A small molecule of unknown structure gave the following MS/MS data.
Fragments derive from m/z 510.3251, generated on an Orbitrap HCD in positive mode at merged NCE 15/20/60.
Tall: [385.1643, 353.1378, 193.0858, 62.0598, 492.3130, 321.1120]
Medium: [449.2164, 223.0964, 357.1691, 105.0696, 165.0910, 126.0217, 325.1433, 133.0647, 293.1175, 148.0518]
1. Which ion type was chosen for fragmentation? [M+H-H2O]+
2. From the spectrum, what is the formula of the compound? C28H49NO6S
3. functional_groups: amide; alcohol; sulfonic acid; steroid-type tetracycle
4. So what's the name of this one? Tauro-Obeticholic acid
5. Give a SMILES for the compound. CCC1C(O)C2C3CCC(C(C)CCC(=O)NCCS(=O)(=O)O)C3(C)CCC2C2(C)CCC(O)CC12
